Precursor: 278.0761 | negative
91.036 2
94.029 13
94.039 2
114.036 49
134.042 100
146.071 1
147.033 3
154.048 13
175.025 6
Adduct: [M-H]-
Formula: C10H12F3N3O3
Smiles: CC(CC(=O)Nc1ccn(CC(=O)O)n1)C(F)(F)F
Instrument: Bruker timsTOF Pro 2
Collision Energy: 40 eV
Ccs: 163.1
